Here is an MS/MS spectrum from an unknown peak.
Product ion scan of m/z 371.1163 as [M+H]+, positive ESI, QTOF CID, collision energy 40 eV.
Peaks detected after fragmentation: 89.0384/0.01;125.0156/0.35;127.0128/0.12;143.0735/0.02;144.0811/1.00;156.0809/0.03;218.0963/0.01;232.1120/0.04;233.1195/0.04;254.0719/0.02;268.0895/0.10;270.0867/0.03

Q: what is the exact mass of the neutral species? 370.1084
Formula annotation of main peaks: 156.0809 C11H10N+; 144.0811 C10H10N+; 125.0156 C7H6Cl+
The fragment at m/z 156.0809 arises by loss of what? C9H10ClNO3
Any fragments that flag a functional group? 125.0156 = chlorobenzyl
MolecularFormula: C20H19ClN2O3
SMILES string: Cc1cccc2[nH]cc(CC(=O)N(CC(=O)O)Cc3ccc(Cl)cc3)c12
Putative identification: 2-{N-[(4-chlorophenyl)methyl]-2-(4-methyl-1H-indol-3-yl)acetamido}acetic acid
